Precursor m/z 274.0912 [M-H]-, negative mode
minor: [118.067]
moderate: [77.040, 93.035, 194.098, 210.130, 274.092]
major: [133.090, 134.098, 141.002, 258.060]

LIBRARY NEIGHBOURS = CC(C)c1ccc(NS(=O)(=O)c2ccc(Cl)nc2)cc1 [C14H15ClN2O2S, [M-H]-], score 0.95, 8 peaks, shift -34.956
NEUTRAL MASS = 275.0980
CANDIDATE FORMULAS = C15H17NO2S (+1.7 ppm), C10H18ClN5S (+4.8 ppm), C11H17NO7 (-7.4 ppm); 25 CHNOPSFCl formulas within 10 ppm
FORMULA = C15H17NO2S
SMILES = c1ccccc1S(=O)(=O)Nc1ccc(C(C)C)cc1
INSTRUMENT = Bruker timsTOF Pro 2
COLLISION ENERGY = 40 eV
CCS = 166.9
